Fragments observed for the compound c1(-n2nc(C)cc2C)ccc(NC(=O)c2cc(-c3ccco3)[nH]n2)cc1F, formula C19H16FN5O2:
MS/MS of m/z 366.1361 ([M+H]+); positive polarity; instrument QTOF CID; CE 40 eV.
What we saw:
> 30 %: 161.0354 [C8H5N2O2+], 206.1096 [C11H13FN3+], 232.0888 [C12H11FN3O+]. 5–30 %: 105.0336, 366.1359 [C19H17FN5O2+]. ≤ 5 %: 166.0785, 165.0830, 186.1033, 133.0379 [C7H5N2O+], 106.0293, 77.0386 [C6H5+], 192.0585, 348.1254 [C19H15FN5O+], 145.0763, 105.0453 [C6H5N2+].
